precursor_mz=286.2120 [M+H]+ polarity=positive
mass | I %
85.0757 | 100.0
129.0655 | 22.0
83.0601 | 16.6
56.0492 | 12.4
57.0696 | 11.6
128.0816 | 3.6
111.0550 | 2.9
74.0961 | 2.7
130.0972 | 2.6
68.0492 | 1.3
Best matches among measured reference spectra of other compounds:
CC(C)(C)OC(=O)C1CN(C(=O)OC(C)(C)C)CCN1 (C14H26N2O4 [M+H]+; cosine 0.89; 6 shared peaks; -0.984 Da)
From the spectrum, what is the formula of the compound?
C14H27N3O3
What's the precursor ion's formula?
C14H28N3O3+
MS2 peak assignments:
129.0655 C5H9N2O2+; 85.0757 C4H9N2+; 83.0601 C4H7N2+; 57.0696 C4H9+; 56.0492 C3H6N+
Structure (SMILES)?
CC(C)(C)NC(=O)C1CN(C(=O)OC(C)(C)C)CCN1
MS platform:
Orbitrap ID-X
CE:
NCE 60%
